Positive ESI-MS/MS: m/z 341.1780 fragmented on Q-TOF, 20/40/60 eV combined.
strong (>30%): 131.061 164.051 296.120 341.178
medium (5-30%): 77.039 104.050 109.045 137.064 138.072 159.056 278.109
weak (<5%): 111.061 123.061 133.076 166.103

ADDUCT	[M+H]+
NEUTRAL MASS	340.1699
FRAGMENTS	296.120 C17H15FN3O+; 164.051 C9H7FNO+; 131.061 C8H7N2+
NEUTRAL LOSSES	C2H7N (dimethylamine or ethylamine) to 296.120
FORMULA	C19H21FN4O
RDBE	11
SMILES	CN(C)Cc1ccc(CNC(=O)Cc2n[nH]c3ccccc23)cc1F
